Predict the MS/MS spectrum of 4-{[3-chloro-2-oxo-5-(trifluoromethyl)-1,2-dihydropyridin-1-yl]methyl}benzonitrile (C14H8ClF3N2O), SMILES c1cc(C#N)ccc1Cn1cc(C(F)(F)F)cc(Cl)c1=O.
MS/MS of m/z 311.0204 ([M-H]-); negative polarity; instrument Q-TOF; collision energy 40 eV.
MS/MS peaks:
207.037 -> 100
227.043 -> 69
271.008 -> 51
162.976 -> 45
181.974 -> 42
235.030 -> 29
182.985 -> 23
141.045 -> 11
CCS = 161.8
